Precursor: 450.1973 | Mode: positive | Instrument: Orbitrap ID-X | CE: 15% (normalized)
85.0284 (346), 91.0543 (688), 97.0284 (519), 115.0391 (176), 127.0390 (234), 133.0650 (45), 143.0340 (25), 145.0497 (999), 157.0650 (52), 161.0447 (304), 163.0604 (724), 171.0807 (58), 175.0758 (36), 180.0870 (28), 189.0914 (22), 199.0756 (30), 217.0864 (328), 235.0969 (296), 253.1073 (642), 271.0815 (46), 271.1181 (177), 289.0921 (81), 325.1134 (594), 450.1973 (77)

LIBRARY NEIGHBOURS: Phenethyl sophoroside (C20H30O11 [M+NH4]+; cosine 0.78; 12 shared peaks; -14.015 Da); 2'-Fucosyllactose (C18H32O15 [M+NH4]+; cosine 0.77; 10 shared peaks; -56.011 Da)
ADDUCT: [M+NH4]+
CANDIDATE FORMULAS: C19H28O11 (+0.7 ppm), C13H21FN10O6 (+1.2 ppm), C28H26ClFO (-5.0 ppm); 99 CHNOPSFCl formulas within 5 ppm
FORMULA: C19H28O11
RDBE: 6
NAME: Benzyl gentiobioside
SMILES: OCC1OC(OCC2OC(OCc3ccccc3)C(O)C(O)C2O)C(O)C(O)C1O
REPORTED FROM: Prunus persica, Prunus cerasus
